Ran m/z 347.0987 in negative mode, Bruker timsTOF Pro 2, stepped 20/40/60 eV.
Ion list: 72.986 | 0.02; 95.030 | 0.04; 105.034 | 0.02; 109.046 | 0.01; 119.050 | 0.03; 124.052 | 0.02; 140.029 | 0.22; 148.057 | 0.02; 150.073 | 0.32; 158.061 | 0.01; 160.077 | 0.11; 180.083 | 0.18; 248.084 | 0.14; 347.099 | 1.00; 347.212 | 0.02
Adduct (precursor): [M-H]-. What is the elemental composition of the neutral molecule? C16H17FN4O2S. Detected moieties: urea; benzene ring; morpholine; aryl fluoride. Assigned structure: O=C(Nc1nnc(C2CC2)s1)N1CCOC(c2ccc(F)cc2)C1. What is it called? N-(5-cyclopropyl-1,3,4-thiadiazol-2-yl)-2-(4-fluorophenyl)morpholine-4-carboxamide.
